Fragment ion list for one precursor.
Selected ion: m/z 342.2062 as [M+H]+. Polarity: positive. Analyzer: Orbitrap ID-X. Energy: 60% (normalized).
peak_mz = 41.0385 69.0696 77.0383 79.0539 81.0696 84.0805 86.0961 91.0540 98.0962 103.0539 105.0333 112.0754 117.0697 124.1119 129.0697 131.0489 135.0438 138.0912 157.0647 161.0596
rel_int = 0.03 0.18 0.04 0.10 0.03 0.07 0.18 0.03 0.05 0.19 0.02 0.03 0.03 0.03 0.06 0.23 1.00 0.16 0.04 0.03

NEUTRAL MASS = 341.1991
PRECURSOR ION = C21H28NO3+
FRAGMENTS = 135.0438 C8H7O2+, 131.0489 C9H7O+, 103.0539 C8H7+
FORMULA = C21H27NO3
CLASS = Organoheterocyclic compounds / Benzodioxoles
NP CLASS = Alkaloids / Lysine alkaloids
SMILES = c1c(C=CCCCCC=CC(=O)N2CCCCC2)ccc2c1OCO2
NAME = Pipernonaline
REPORTED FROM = Piper longum, Piper retrofractum and 2 more
